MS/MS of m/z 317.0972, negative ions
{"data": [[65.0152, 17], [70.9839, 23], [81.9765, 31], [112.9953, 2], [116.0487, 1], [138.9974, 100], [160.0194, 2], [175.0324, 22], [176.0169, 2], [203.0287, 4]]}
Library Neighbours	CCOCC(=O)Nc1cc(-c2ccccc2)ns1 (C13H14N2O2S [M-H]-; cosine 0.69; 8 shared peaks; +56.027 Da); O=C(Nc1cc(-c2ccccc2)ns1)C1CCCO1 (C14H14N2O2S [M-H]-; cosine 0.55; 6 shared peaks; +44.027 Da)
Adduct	[M-H]-
Formula	C16H18N2O3S
Fragments	203.0287 C10H7N2OS-; 175.0324 C9H7N2S-; 138.9974 C5H3N2OS-; 81.9765 C3NS-
Smiles	O=C(COCC1CCCO1)Nc1cc(-c2ccccc2)ns1
Instrument	Bruker timsTOF Pro 2
Collision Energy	60 eV
Ccs	180.0
